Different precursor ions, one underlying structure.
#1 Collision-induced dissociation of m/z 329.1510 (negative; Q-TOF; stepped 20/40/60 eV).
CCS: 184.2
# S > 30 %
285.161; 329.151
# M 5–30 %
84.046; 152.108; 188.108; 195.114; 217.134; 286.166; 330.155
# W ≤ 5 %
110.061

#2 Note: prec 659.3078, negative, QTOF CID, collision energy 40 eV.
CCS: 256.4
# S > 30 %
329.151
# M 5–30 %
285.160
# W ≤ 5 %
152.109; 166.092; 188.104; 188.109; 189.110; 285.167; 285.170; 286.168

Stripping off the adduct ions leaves 330.1583 from 329.1510 as [M-H]-, 330.1575 from 659.3078 as [2M-H]-.
Predicted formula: C18H22N2O4. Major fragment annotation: from the [2M-H]- precursor, 329.151 C18H21N2O4-; 285.160 C17H21N2O2-. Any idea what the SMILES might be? O=C(O)c1ccc(CNC(=O)C2CCCN(C(=O)C3CC3)C2)cc1.
